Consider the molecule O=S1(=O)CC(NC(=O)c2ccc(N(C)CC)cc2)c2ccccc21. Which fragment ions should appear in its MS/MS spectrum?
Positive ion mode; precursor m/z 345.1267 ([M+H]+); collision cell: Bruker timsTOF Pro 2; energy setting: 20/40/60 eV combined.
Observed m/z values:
77.039:8 79.055:7 106.066:17 134.061:95 136.113:11 148.076:13 162.092:28 345.128:100
